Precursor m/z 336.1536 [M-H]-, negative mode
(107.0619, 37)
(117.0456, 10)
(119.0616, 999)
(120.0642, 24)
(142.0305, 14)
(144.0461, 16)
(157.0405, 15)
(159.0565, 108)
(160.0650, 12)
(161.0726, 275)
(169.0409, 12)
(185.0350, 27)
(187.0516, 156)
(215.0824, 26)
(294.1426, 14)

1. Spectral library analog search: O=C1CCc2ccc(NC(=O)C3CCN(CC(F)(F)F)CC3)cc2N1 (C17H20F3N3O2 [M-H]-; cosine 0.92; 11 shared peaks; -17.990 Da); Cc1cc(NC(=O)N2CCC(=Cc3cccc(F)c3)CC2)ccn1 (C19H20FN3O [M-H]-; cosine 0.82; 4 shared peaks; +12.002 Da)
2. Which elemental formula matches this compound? C17H21F2N3O2
3. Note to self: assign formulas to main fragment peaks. 187.0516 C10H7N2O2-, 161.0726 C9H9N2O-, 159.0565 C9H7N2O-, 119.0616 C7H7N2-, 107.0619 C6H7N2-
4. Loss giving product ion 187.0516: C7H13F2N
5. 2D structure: c1c(NC(=O)C2CCN(CC(F)F)CC2)ccc2c1NC(=O)CC2
6. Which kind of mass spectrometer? Bruker timsTOF Pro 2
7. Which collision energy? 60 eV
8. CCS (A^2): 186.3
